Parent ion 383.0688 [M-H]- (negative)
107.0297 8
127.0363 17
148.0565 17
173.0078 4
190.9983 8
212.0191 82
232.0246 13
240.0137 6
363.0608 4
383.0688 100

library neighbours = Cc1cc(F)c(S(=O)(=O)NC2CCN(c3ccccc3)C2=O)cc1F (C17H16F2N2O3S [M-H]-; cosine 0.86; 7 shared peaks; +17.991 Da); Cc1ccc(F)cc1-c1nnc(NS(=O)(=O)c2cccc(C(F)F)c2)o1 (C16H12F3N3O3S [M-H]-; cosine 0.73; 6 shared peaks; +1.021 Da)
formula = C17H15F3N2O3S
fragments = 212.0191 C9H7FNO2S-, 148.0565 C9H7FN-, 127.0363 C7H5F2-
rdbe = 10
smiles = Cc1cc(S(=O)(=O)NC2CCN(c3ccccc3F)C2=O)c(F)cc1F
name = 2,4-difluoro-N-[1-(2-fluorophenyl)-2-oxopyrrolidin-3-yl]-5-methylbenzene-1-sulfonamide
instrument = Bruker timsTOF Pro 2
collision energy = 20/40/60 eV combined
ccs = 252.2
